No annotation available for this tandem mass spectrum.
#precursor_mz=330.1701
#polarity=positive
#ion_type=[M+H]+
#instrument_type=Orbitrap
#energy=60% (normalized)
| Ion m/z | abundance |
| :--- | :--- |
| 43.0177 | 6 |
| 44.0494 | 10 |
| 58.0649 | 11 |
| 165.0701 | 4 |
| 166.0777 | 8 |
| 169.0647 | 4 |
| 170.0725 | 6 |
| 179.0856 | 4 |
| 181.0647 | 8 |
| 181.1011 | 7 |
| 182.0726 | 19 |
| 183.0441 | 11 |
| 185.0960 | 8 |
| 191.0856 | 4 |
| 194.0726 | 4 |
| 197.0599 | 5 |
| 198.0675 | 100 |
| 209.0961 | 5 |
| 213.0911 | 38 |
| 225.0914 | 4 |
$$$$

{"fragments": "213.0911 C14H13O2+, 198.0675 C13H10O2+, 182.0726 C13H10O+", "formula": "C19H23NO4", "rdbe": "9", "class": "Amaryllidaceae alkaloids", "np_class": "Alkaloids / Tyrosine alkaloids / Amarylidaceae alkaloids", "groups": "ester, methoxy, tertiary amine, benzene ring", "smiles": "COc1ccc2c3c1OC1CC(OC(C)=O)C=CC31CCN(C)C2", "name": "O-Acetylgalanthamine", "reported_from": "Narcissus pseudonarcissus"}
